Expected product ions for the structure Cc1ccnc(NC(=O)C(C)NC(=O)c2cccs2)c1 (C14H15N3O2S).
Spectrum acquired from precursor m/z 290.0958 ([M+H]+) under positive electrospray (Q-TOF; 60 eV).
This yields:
[82.9947  7.3 = C4H3S+ / 92.0493  19.6 = C6H6N+ / 109.0760  14.0 = C6H9N2+ / 110.9900  100.0 = C5H3OS+]
Ion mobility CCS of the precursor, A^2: 166.9
